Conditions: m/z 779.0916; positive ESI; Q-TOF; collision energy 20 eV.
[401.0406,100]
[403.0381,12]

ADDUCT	[2M+Na]+
FORMULA	C17H15FN2O3S2
PRECURSOR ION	C34H30F2N4NaO6S4+
